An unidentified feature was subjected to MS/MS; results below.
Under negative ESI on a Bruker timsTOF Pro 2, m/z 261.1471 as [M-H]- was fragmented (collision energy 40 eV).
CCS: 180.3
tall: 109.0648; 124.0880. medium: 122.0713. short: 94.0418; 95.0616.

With [M-H]- as the ion type, we get M = 261.1471 + 1.0073 = 262.1544.
Taking C12H18N6O from the 12 candidates at 10 ppm (+0.6 ppm error, RDBE 7).
Major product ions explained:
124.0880 C6H10N3-, loss of C6H7N3O
122.0713 C6H8N3-, loss of C6H9N3O
95.0616 C5H7N2-, loss of C7H10N4O
94.0418 C4H4N3-, loss of C8H13N3O
We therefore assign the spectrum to CCc1cc(NC(=O)NCc2c[nH]nc2C)n(C)n1, a compound of formula C12H18N6O.
